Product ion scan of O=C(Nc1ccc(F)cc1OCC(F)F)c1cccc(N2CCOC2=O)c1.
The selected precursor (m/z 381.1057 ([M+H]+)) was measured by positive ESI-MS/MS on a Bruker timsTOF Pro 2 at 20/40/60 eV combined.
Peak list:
• 77.0390 — 3
• 79.0544 — 3
• 91.0546 — 16
• 105.0338 — 3
• 106.0656 — 10
• 116.0498 — 3
• 117.0577 — 8
• 118.0650 — 4
• 134.0604 — 7
• 162.0555 — 23
• 190.0506 — 100
• 381.1065 — 26
Collision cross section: 184.0
